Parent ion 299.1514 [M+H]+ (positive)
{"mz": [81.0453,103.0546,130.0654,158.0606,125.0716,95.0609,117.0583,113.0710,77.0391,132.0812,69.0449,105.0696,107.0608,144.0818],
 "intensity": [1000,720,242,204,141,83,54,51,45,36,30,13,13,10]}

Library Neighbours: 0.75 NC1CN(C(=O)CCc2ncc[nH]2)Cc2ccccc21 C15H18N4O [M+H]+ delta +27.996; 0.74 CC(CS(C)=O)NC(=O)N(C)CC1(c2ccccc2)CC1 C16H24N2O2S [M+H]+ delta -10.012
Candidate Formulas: C10H24Cl2N6 (+0.6 ppm), C16H18N4O2 (+3.8 ppm), C13H24F2O3S (+9.1 ppm); 29 CHNOPSFCl formulas within 10 ppm
Formula: C16H18N4O2
Precursor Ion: C16H19N4O2+
Diagnostic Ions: 77.0391 = phenyl
Smiles: Cc1ccc2cc(C(=O)NCc3cnn(CCO)c3)[nH]c2c1
Instrument: Bruker timsTOF Pro 2
Collision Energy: 60 eV
